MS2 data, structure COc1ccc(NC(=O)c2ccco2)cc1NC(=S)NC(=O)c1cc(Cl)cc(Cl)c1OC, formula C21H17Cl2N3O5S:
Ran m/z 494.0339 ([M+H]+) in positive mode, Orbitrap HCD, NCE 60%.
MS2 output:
data <- data.frame(mz = c(95.012, 124.052, 137.071, 179.027, 202.966, 205.953, 217.074, 218.069),
  intensity = c(0.32, 0.04, 0.08, 0.12, 1.00, 0.14, 0.06, 0.04),
  ann = c("C5H3O2+", NA, "C7H9N2O+", "C8H7N2OS+", "C8H5Cl2O2+", NA, NA, NA))
